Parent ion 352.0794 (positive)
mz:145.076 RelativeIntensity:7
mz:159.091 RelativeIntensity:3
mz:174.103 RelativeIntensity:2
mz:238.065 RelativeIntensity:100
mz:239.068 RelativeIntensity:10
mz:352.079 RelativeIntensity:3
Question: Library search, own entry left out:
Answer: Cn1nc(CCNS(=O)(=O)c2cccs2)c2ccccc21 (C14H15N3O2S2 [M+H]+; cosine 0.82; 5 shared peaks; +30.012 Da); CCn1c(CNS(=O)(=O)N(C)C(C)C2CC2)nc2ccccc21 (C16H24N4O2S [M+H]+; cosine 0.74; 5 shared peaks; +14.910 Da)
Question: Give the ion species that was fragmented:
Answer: [M+H]+
Question: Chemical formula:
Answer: C15H17N3O3S2
Question: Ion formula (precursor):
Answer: C15H18N3O3S2+
Question: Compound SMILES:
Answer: COc1ccsc1S(=O)(=O)NCCc1nn(C)c2ccccc12
Question: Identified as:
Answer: 3-methoxy-N-[2-(1-methyl-1H-indazol-3-yl)ethyl]thiophene-2-sulfonamide
Question: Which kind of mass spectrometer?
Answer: Bruker timsTOF Pro 2
Question: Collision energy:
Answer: 20 eV
Question: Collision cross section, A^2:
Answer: 177.6
